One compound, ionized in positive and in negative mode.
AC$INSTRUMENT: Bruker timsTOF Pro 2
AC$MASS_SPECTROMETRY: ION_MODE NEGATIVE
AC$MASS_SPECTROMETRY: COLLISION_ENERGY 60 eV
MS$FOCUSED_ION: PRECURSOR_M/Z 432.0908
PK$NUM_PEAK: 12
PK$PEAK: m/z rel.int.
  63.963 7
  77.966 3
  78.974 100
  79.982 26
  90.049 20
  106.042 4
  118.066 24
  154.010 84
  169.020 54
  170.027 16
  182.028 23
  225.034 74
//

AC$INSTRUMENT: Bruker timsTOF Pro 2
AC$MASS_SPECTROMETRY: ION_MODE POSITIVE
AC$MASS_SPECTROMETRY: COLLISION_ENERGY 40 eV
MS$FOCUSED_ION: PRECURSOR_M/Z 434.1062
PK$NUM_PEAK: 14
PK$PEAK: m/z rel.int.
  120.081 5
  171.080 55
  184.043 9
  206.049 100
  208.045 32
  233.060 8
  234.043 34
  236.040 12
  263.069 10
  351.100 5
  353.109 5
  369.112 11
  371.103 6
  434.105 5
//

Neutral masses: 433.0981 from 432.0908 as [M-H]-; 433.0989 from 434.1062 as [M+H]+.
Formula: C19H20ClN5O3S
Fragments: from the [M-H]- precursor, 225.034 C9H9N2O3S-; 182.028 C8H8NO2S-; 118.066 C8H8N-; 79.982 H2NO2S-; 78.974 HNO2S-
Smiles: Cc1cc(C)n(-c2ccc(Cl)c(C(=O)NCCc3ccc(S(N)(=O)=O)cc3)n2)n1
